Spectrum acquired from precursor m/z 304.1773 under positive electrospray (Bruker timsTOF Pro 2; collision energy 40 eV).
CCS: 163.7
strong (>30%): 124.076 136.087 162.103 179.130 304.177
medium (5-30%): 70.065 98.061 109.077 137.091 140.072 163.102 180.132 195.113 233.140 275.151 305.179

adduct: [M+H]+
precursor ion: C15H22N5O2+
fragments: 275.151 C14H19N4O2+, 233.140 C12H17N4O+, 195.113 C10H15N2O2+, 179.130 C9H15N4+, 162.103 C9H12N3+, 136.087 C7H10N3+, 124.076 C7H10NO+, 98.061 C5H8NO+
formula: C15H21N5O2
groups: amide; lactam; piperazine; pyrimidine
smiles: Cc1nccc(N2CCN(C(=O)C3CCC(=O)NC3)CC2)n1
